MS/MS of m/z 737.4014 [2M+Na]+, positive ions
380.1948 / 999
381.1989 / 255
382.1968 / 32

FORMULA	C20H27N3O3
FRAGMENTS	380.1948 C20H27N3NaO3+
INSTRUMENT	Bruker timsTOF Pro 2
COLLISION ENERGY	60 eV
CCS	264.9
